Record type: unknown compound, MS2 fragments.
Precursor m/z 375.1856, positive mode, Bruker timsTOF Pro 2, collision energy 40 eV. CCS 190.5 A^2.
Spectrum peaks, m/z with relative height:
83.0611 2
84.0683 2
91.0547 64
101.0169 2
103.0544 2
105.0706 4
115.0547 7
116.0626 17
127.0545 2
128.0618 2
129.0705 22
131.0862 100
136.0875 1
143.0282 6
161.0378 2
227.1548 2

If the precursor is [M+H]+, then M = 375.1856 - 1.0073 = 374.1783 Da.
Accurate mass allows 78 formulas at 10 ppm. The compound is C19H26N4O2S (+1.8 ppm, 9 rings plus double bonds).
So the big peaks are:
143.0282 C5H7N2OS+, loss of C14H20N2O
131.0862 C10H11+, loss of C9H16N4O2S
129.0705 C10H9+, loss of C9H18N4O2S
116.0626 C9H8+, loss of C10H19N4O2S
115.0547 C9H7+, loss of C10H20N4O2S
105.0706 C8H9+, loss of C11H18N4O2S
91.0547 C7H7+, loss of C12H20N4O2S; benzyl/tropylium
Confirmed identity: 1-[(2-cyclopropylphenyl)methyl]-4-[(1,2-dimethyl-1H-imidazol-4-yl)sulfonyl]piperazine, C19H26N4O2S, C1CC1c1ccccc1CN1CCN(S(=O)(=O)c2cn(C)c(C)n2)CC1
